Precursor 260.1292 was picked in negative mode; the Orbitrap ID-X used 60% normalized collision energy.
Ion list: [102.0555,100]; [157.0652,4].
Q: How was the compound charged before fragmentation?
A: [M-H]-
Q: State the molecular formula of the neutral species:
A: C15H19NO3
Q: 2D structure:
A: CCN(CC(=O)O)C(=O)Cc1ccc2c(c1)CCC2
